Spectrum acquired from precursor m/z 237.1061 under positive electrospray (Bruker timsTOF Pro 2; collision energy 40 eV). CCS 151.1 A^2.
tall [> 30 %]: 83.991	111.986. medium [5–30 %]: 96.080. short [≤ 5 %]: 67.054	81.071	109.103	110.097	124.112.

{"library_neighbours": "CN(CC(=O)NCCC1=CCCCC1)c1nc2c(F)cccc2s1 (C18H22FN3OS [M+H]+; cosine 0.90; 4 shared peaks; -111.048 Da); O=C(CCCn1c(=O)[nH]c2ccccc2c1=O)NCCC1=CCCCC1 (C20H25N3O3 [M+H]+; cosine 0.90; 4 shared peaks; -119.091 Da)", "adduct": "[M+H-CH3OH]+", "formula": "C13H20N2O2S", "precursor_ion": "C12H17N2OS+", "smiles": "CCCC1(COC)CCCN1C(=O)c1cscn1"}
